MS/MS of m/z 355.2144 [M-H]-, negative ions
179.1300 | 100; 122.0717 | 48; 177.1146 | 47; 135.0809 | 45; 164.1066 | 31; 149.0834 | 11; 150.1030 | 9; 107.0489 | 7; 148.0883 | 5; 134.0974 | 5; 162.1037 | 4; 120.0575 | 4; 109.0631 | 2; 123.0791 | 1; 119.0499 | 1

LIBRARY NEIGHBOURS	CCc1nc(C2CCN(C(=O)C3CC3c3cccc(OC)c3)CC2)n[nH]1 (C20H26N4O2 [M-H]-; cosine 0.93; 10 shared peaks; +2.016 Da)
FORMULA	C20H28N4O2
FRAGMENTS	179.1300 C9H15N4-; 177.1146 C9H13N4-; 122.0717 C6H8N3-
GROUPS	amide; benzene ring; piperidine
SMILES	CCc1nc(C2CCN(C(=O)COc3ccc(C(C)C)cc3)CC2)n[nH]1
INSTRUMENT	Bruker timsTOF Pro 2
COLLISION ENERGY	60 eV
CCS	200.5
